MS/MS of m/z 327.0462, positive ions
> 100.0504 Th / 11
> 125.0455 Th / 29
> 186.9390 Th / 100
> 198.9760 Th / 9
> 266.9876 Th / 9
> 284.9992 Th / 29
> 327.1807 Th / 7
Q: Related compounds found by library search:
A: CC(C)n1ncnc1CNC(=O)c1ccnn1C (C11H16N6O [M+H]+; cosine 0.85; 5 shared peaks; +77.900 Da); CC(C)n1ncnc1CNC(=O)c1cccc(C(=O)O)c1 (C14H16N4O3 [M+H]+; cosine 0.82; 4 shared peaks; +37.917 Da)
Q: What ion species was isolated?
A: [M+H]+
Q: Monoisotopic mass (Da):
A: 326.0378
Q: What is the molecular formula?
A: C12H15BrN4O2
Q: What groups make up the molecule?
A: amide, furan, aryl bromide
Q: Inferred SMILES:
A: Cc1cc(Br)oc1C(=O)NCc1nncn1C(C)C
Q: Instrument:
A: Orbitrap ID-X
Q: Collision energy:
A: NCE 30%
